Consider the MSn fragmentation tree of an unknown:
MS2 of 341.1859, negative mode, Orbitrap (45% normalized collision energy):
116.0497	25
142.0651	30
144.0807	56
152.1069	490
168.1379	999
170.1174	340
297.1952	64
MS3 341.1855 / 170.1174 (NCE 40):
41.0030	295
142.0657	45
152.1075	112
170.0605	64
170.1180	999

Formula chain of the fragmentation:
C20H25N2O3-, minus C11H9NO gives C9H16NO2-
Adduct: [M-H]-
Formula: C20H26N2O3
Class: Carboxylic acids and derivatives / Amino acids, peptides, and analogues
Smiles: O=C(O)CC1(CNC(=O)CCc2c[nH]c3ccccc23)CCCCC1
